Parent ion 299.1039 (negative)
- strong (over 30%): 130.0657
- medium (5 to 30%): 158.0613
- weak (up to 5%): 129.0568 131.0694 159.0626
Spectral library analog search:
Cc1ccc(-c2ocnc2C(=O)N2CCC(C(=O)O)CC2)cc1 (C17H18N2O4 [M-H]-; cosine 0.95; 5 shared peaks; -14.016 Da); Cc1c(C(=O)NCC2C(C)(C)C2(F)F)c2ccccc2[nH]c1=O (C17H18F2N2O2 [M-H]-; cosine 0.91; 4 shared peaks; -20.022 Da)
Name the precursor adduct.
[M-H]-
Which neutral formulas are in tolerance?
C16H16N2O4 (+0.6 ppm), C10H21ClN2O6 (+7.9 ppm), C12H22ClFO5 (-9.3 ppm); 43 CHNOPSFCl formulas within 10 ppm
Molecular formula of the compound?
C16H16N2O4
Main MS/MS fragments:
158.0613 C10H8NO-, 130.0657 C9H8N-
Which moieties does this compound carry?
carboxylic acid; amide; benzene ring; pyrrolidine
Output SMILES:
Cc1ccc(-c2ocnc2C(=O)N2CCC(C(=O)O)C2)cc1
Identified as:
1-[5-(4-methylphenyl)-1,3-oxazole-4-carbonyl]pyrrolidine-3-carboxylic acid
Which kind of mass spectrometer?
Bruker timsTOF Pro 2
Which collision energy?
40 eV
CCS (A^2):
180.2
